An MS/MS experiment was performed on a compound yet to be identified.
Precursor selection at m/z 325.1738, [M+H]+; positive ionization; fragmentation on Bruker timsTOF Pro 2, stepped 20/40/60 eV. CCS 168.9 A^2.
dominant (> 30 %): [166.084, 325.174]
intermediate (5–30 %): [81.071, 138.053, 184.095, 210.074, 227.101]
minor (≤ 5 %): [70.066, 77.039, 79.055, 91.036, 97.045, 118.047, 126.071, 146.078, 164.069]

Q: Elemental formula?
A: C14H23F3N2O3
Q: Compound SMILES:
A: CCC1OCCC1NC(=O)N1CCC(C(F)(F)F)C(CO)C1
